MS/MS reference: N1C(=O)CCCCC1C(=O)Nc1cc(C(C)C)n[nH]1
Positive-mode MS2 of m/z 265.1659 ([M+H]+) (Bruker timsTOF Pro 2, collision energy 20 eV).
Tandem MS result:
84.0562; 2% C3H6N3+
112.0762; 16% C6H10NO+
126.1032; 100% C6H12N3+
202.1347; 7% C12H16N3+
219.1611; 66% C12H19N4+
247.1559; 40% C13H19N4O+
265.1668; 9% C13H21N4O2+
Collision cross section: 169.1
